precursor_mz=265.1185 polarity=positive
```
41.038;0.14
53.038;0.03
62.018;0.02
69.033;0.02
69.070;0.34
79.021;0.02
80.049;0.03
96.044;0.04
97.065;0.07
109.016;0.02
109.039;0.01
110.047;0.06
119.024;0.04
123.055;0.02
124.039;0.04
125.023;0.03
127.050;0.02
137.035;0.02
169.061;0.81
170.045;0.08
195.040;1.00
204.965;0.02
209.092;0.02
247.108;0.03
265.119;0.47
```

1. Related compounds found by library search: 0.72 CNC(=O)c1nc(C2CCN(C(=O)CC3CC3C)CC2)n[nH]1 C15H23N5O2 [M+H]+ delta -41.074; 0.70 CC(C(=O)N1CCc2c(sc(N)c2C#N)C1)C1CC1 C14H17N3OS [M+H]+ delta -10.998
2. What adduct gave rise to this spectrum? [M+H]+
3. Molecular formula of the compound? C13H16N2O4
4. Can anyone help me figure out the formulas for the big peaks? 195.040 C8H7N2O4+; 169.061 C7H9N2O3+; 97.065 C6H9O+; 69.070 C5H9+; 41.038 C3H5+
5. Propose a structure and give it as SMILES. COC(=O)c1cnc(NC(=O)C(C)C2CC2)c(O)c1
6. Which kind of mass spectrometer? Orbitrap ID-X
7. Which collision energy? NCE 20/30/60 merged
